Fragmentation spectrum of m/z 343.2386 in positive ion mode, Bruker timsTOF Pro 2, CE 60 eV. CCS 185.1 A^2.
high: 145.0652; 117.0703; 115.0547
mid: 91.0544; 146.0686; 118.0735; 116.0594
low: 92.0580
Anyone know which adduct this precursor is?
[M+H]+
Precursor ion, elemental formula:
C21H31N2O2+
Top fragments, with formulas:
145.0652 C10H9O+, 117.0703 C9H9+, 115.0547 C9H7+, 91.0544 C7H7+
Identify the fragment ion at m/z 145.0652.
C10H9O+
What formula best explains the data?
C21H30N2O2
Resolved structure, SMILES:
O=C(c1ccc2c(c1)CCC2)N1CCC(CCN2CCOCC2)CC1
Best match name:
4-{2-[1-(2,3-dihydro-1H-indene-5-carbonyl)piperidin-4-yl]ethyl}morpholine
